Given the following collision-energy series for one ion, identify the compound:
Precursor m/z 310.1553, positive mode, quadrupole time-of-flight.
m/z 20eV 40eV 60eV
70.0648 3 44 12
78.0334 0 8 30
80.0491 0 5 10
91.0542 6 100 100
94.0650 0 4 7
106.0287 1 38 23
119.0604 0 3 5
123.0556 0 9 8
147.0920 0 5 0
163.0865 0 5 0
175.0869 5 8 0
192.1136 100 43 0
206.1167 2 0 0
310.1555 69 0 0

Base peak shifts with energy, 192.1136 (C10H14N3O+) first, then 91.0542 (C7H7+) at the top of the ramp.
Q: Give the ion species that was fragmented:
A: [M+H]+
Q: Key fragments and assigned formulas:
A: 192.1136 C10H14N3O+; 106.0287 C6H4NO+; 91.0542 C7H7+; 80.0491 C5H6N+; 78.0334 C5H4N+; 70.0648 C4H8N+
Q: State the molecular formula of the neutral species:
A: C18H19N3O2
Q: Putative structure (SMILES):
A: O=C(NC1CCN(C(=O)Cc2ccccc2)C1)c1ccncc1
